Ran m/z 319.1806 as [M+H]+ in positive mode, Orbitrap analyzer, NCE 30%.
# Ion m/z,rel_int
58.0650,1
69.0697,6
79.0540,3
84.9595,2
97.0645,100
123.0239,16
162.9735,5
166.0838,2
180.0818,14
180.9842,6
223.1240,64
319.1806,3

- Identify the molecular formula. C18H23FN2O2
- MS2 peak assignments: 223.1240 C12H16FN2O+, 180.0818 C10H11FNO+, 123.0239 C7H4FO+, 97.0645 C6H9O+, 69.0697 C5H9+
- Identify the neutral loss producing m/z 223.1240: C6H8O
- Annotated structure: CC1(C)CC1C(=O)N1CCCN(C(=O)c2ccc(F)cc2)CC1
